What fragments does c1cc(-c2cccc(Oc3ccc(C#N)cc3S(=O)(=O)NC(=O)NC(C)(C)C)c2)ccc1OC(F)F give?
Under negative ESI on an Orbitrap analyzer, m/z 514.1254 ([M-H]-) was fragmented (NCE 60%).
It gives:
over 30%	89.027 117.022 133.016
5 to 30%	118.029 143.025 215.051 221.997 235.057
up to 5%	65.027 77.965 97.077 105.021 167.050 180.983
